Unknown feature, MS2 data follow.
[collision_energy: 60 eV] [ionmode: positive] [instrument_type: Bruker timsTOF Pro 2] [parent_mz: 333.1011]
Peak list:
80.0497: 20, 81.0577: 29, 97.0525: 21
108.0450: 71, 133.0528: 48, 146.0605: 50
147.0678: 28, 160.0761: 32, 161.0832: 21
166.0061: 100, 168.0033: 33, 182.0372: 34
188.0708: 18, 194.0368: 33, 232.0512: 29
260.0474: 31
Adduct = [M+H]+
Neutral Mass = 332.0928
Precursor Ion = C17H18ClN2O3+
Fragments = 194.0368 C10H9ClNO+, 182.0372 C9H9ClNO+, 166.0061 C8H5ClNO+, 160.0761 C10H10NO+, 146.0605 C9H8NO+, 108.0450 C6H6NO+, 81.0577 C5H7N+, 80.0497 C5H6N+
Formula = C17H17ClN2O3
Rdbe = 10
Groups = amide; methoxy; benzene ring; pyridine; aryl chloride
Name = 6-(5-chloro-8-methoxy-1,2,3,4-tetrahydroquinoline-1-carbonyl)-1-methyl-1,2-dihydropyridin-2-one
Smiles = COc1ccc(Cl)c2c1N(C(=O)c1cccc(=O)n1C)CCC2
